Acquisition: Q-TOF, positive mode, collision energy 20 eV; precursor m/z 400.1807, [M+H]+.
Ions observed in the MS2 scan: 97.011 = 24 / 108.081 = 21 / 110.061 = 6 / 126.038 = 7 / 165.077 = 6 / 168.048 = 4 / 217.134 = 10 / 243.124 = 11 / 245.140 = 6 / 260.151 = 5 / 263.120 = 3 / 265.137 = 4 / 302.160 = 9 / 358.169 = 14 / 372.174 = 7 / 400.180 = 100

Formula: C20H25N5O2S
Fragments: 358.169 C18H24N5OS+; 302.160 C15H20N5O2+; 243.124 C13H15N4O+; 165.077 C7H9N4O+; 126.038 C6H8NS+; 110.061 C6H8NO+; 108.081 C7H10N+; 97.011 C5H5S+
Smiles: C=CCn1cc(C(=O)N2CCC3(CC2)CC3N(Cc2ccsc2)C(C)=O)nn1
